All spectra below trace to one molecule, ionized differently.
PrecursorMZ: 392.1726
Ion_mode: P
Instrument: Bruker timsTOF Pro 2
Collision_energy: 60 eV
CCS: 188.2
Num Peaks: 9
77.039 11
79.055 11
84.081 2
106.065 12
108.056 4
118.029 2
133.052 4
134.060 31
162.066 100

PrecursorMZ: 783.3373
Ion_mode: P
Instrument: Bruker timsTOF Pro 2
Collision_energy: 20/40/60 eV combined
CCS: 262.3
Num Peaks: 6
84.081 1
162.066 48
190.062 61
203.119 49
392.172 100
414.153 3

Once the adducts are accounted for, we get 391.1653 from 392.1726 as [M+H]+; 391.1650 from 783.3373 as [2M+H]+.
1. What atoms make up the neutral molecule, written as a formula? C21H21N5O3
2. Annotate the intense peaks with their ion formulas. from the [M+H]+ precursor, 162.066 C8H8N3O+, 134.060 C8H8NO+, 106.065 C7H8N+, 79.055 C6H7+, 77.039 C6H5+
3. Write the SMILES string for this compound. Cc1[nH]c2ccnn2c(=O)c1CC(=O)N1CCC(Oc2cccc(C#N)c2)CC1
